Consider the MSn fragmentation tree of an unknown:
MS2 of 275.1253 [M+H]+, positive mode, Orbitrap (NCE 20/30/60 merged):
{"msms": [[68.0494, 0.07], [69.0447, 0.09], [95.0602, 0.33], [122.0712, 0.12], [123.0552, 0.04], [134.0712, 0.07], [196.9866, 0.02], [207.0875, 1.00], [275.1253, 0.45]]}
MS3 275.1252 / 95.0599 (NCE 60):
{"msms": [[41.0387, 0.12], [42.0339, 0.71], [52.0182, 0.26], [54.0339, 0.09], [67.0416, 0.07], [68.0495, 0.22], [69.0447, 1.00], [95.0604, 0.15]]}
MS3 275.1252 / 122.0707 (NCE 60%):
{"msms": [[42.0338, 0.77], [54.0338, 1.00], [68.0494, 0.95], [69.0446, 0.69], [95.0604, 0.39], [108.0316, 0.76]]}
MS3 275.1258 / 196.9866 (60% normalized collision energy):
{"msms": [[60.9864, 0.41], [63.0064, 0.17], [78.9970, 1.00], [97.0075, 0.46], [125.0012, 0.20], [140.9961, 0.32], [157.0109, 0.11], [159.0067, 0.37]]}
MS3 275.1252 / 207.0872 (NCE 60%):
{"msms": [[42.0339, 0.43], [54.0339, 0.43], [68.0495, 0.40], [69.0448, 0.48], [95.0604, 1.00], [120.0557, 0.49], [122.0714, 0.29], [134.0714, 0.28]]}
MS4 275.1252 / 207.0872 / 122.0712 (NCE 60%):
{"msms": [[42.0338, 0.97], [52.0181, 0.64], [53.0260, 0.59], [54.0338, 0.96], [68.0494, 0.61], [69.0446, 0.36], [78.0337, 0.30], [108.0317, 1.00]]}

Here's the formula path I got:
C12H15N6O2+, minus C7H8N4O2 gives C5H7N2+
C12H15N6O2+, minus C3H4N2 gives C9H11N4O2+
Formula	C12H14N6O2
Smiles	Cn1c(=O)c2c(ncn2CCn2cccn2)n(C)c1=O
